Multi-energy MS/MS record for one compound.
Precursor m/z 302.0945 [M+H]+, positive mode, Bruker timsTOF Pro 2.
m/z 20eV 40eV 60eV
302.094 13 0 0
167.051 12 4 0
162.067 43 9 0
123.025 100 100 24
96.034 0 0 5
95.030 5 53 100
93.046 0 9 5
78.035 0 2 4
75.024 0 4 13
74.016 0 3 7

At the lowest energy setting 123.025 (C7H4FO+) is the base peak; at the highest, 95.030 (C6H4F+) is.
Determine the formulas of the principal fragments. 167.051 C9H8FO2+, 162.067 C8H8N3O+, 123.025 C7H4FO+, 95.030 C6H4F+
Elemental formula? C15H12FN3O3
Please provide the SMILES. O=C(OCCn1nc2ccccn2c1=O)c1cccc(F)c1
